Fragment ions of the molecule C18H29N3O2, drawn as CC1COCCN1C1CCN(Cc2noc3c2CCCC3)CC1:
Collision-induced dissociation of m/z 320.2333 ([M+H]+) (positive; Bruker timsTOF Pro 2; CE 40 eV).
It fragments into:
79.056, 3 = C6H7+;
81.071, 3 = C6H9+;
82.066, 3 = C5H8N+;
84.082, 3 = C5H10N+;
96.082, 100 = C6H10N+;
98.097, 8 = C6H12N+;
108.082, 8 = C7H10N+;
135.093, 3 = C8H11N2+;
136.076, 13 = C8H10NO+;
138.092, 6 = C8H12NO+;
165.103, 36 = C9H13N2O+;
186.116, 4 = C12H14N2+;
190.123, 2 = C12H16NO+;
191.119, 12 = C11H15N2O+;
192.139, 7 = C12H18NO+;
201.139, 9 = C13H17N2+;
219.150, 72 = C13H19N2O+
CCS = 176.7
